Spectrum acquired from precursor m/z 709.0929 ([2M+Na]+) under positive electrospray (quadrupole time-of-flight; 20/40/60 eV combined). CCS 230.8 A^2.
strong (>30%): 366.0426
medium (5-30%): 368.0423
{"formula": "C17H11ClFN3O2"}
